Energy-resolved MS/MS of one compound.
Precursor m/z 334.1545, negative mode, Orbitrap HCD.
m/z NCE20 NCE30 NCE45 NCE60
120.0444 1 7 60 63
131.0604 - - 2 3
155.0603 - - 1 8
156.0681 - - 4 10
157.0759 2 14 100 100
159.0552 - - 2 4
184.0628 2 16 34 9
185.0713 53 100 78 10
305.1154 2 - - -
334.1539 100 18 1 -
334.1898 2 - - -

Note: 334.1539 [C20H20N3O2-] is the top peak at low CE, replaced by 157.0759 [C10H9N2-] once the energy is high.
How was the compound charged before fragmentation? [M-H]-
Give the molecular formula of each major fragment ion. 185.0713 C11H9N2O-, 184.0628 C11H8N2O-, 157.0759 C10H9N2-, 120.0444 C7H6NO-
Provide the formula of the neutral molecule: C20H21N3O2
What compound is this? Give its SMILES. CCOc1ccc(N2CC(c3nc4ccc(C)cc4[nH]3)CC2=O)cc1
